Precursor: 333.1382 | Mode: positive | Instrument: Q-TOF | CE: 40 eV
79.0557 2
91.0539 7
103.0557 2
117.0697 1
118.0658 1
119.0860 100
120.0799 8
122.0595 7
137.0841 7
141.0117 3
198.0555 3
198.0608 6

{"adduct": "[M+H]+", "formula": "C16H20N4O2S", "fragments": "119.0860 C9H11+; 91.0539 C7H7+", "smiles": "Cc1cccc(C)c1CN(C)C(=O)NCc1nc(C(N)=O)cs1"}
